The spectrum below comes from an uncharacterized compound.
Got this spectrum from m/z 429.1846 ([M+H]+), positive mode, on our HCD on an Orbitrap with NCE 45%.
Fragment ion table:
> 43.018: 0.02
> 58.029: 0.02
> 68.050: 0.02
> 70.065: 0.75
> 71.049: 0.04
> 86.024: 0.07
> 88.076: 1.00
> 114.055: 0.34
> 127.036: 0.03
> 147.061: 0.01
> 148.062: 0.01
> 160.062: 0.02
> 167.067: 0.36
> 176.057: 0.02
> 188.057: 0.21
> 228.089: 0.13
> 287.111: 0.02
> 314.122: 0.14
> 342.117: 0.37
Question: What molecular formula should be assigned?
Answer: C21H22F2N6O2
Question: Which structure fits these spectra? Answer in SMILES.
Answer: N1(c2ccn3ncc(NC(=O)N4CCC(O)C4)c3n2)CCCC1c1cc(F)ccc1F
Question: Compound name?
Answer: Larotrectinib
